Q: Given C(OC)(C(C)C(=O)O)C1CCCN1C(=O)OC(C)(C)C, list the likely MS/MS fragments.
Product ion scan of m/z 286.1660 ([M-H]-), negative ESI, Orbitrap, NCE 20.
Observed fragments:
(41.9983 : 4) = CNO-; (123.0454 : 3) = C7H7O2-; (136.0769 : 16) = C8H10NO-; (154.0876 : 8) = C8H12NO2-; (180.0668 : 15) = C9H10NO3-; (186.1139 : 13) = C9H16NO3-; (286.1669 : 100) = C14H24NO5-
